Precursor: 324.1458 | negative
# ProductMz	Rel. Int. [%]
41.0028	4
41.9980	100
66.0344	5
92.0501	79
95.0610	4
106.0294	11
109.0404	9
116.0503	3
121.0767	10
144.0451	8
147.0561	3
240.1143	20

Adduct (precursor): [M-H]-. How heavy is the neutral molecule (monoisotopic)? 325.1539. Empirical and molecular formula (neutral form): C17H19N5O2. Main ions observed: 144.0451 C9H6NO-, 109.0404 C5H5N2O-, 92.0501 C6H6N-, 66.0344 C4H4N-, 41.9980 CNO-. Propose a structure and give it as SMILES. c1ccc(NC(=O)C2=C(C)NC(=O)NC2c2cn(C)nc2C)cc1. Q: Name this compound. 4-(1,3-dimethyl-1H-pyrazol-4-yl)-6-methyl-2-oxo-N-phenyl-1,2,3,4-tetrahydro-5-pyrimidinecarboxamide. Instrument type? Orbitrap ID-X. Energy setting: NCE 60%.
